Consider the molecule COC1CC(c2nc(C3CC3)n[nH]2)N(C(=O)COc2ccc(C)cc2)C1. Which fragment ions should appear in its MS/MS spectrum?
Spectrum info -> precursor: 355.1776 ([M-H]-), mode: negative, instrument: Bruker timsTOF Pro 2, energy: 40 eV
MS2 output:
Large: 107.0500 [C7H7O-]
Medium: 106.0660 [C7H8N-]	148.0880 [C8H10N3-]	158.0727 [C9H8N3-]	173.0834 [C9H9N4-]	175.0992 [C9H11N4-]	207.1250 [C10H15N4O-]
Small: 146.0732 [C8H8N3-]
CCS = 201.9
